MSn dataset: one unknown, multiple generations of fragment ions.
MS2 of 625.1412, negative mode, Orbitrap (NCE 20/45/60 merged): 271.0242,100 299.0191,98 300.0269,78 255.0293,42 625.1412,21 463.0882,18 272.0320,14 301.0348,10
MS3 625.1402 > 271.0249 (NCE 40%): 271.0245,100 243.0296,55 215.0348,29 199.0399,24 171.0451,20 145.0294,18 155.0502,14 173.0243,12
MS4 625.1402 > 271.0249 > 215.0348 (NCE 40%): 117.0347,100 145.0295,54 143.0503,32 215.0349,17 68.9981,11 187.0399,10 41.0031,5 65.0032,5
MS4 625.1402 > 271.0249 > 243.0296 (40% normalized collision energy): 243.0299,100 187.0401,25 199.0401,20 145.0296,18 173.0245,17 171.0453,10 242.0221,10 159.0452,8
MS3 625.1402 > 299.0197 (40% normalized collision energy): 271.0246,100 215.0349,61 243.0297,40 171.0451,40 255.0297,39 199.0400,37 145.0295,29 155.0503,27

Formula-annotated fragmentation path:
C27H29O17- -(C13H22O11)-> C14H7O6- -(C2O2)-> C12H7O4-
C27H29O17- -(C13H22O11)-> C14H7O6- -(CO)-> C13H7O5-
C27H29O17- -(C12H22O10)-> C15H7O7-
Adduct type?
[M-H]-
Anyone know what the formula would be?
C27H30O17
Which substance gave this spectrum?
Linocinamarin
Write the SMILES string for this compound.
O=c1c(OC2OC(CO)C(O)C(O)C2O)c(-c2ccc(O)cc2)oc2c(OC3OC(CO)C(O)C(O)C3O)c(O)cc(O)c12
Reported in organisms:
Rhodiola rosea
